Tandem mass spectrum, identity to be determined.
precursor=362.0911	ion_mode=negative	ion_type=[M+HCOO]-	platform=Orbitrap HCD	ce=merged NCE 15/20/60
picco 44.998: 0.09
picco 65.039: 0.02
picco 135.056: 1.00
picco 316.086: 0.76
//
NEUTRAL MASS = 317.0931
FRAGMENTS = 316.086 C16H15ClN3O2-, 135.056 C7H7N2O-
NEUTRAL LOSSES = CH2O2 (formic acid from the adduct) to 316.086
FORMULA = C16H16ClN3O2
GROUPS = amide; benzene ring; pyrimidine; aryl chloride
SMILES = c1(=O)cc(C2CC2)ncn1CCNC(=O)c1ccc(Cl)cc1
